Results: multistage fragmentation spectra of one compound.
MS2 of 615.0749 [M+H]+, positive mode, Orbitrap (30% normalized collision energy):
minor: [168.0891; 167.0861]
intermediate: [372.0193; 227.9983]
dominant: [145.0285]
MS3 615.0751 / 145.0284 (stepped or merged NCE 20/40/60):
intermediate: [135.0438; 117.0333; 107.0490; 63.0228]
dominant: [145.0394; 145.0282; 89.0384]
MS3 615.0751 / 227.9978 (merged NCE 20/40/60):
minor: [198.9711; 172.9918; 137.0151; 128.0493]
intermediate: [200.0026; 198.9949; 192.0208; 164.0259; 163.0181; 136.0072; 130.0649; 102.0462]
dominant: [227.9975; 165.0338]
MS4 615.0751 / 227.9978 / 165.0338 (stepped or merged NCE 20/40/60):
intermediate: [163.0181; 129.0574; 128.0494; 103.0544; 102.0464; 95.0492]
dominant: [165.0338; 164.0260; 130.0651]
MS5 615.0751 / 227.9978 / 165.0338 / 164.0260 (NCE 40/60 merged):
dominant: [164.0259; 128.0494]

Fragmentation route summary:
C29H25Cl2N2O7S+, minus C20H20Cl2N2O5S gives C9H5O2+
C29H25Cl2N2O7S+, minus C19H17NO6S gives C10H8Cl2NO+, minus CClO gives C9H8ClN+, minus H gives C9H7ClN+
{"formula": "C29H24Cl2N2O7S", "class": "Amino acids, peptides, and analogues", "smiles": "CS(=O)(=O)c1cccc(CC(NC(=O)c2c(Cl)cc3c(c2Cl)CCN(C(=O)c2ccc4ccoc4c2)C3)C(=O)O)c1", "name": "Lifitegrast"}
